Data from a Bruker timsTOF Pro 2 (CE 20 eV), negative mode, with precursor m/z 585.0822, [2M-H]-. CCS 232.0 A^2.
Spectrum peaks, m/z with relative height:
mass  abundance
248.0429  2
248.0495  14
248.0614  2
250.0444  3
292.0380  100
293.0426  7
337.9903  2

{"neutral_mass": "293.0455", "precursor_ion": "C28H23Cl2N2O8-", "fragments": "292.0380 C14H11ClNO4-, 248.0495 C13H11ClNO2-", "formula": "C14H12ClNO4", "rdbe": "9", "groups": "carboxylic acid; amide; benzene ring; furan; aryl chloride", "smiles": "Cc1cc(Cl)ccc1C(=O)NCc1ccc(C(=O)O)o1", "name": "5-{[(4-chloro-2-methylphenyl)formamido]methyl}furan-2-carboxylic acid"}
